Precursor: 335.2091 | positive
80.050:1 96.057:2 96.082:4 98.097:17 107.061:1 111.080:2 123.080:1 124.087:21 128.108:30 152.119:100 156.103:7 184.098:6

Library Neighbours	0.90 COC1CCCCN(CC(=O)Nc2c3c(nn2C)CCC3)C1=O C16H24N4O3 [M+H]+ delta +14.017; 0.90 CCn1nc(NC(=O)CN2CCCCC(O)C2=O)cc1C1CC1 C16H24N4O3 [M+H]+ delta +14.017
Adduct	[M+H]+
Formula	C17H26N4O3
Fragments	152.119 C8H14N3+; 128.108 C7H14NO+; 124.087 C6H10N3+
Groups	amide; lactam; methoxy; pyrazole
Smiles	c1c(NC(=O)CN2CCCCC(OC)C2=O)nn(CC)c1C1CC1
Name	N-(5-cyclopropyl-1-ethyl-1H-pyrazol-3-yl)-2-(3-methoxy-2-oxoazepan-1-yl)acetamide
Instrument	Bruker timsTOF Pro 2
Collision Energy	40 eV
Ccs	184.8
